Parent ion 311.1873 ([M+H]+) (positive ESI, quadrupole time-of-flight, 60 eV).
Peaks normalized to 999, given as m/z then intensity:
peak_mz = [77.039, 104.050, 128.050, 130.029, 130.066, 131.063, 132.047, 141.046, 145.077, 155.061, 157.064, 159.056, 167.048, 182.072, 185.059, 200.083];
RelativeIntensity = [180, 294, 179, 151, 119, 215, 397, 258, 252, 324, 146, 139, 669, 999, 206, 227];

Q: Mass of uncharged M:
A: 310.1794
Q: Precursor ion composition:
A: C18H23N4O+
Q: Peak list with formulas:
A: 200.083 C11H10N3O+, 185.059 C10H7N3O+, 182.072 C11H8N3+, 155.061 C10H7N2+, 145.077 C9H9N2+, 141.046 C9H5N2+, 104.050 C7H6N+, 77.039 C6H5+
Q: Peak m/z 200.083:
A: C11H10N3O+
Q: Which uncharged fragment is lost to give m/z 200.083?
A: C7H13N
Q: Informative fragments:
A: 77.039 = phenyl
Q: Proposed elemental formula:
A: C18H22N4O
Q: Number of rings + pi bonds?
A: 10
Q: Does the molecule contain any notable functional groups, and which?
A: urea; benzene ring; pyrrolidine; pyrazole
Q: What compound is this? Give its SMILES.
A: Cn1cc(NC(=O)N2CCC3(CCC3)C2)c(-c2ccccc2)n1
Q: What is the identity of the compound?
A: N-(1-methyl-3-phenyl-1H-pyrazol-4-yl)-6-azaspiro[3.4]octane-6-carboxamide
